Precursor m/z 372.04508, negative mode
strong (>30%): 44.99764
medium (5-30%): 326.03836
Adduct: [M+HCOO]-
Formula: C14H18BrNO3
Fragments: 326.03836 C14H17BrNO3-
Groups: amide, methoxy, benzene ring, aryl bromide
Smiles: COc1cc(C(=O)NC2CCCC2)cc(OC)c1Br
Instrument: Orbitrap ID-X
Collision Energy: 20% (normalized)
